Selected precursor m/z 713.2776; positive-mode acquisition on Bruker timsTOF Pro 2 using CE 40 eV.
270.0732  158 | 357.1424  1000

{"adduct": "[2M+H]+", "formula": "C17H19F3N2O3", "rdbe": "8", "smiles": "O=C(c1ccc(C(=O)N2CCC(C(F)(F)F)C2)cc1)N1CCOCC1", "name": "4-{4-[3-(trifluoromethyl)pyrrolidine-1-carbonyl]benzoyl}morpholine"}
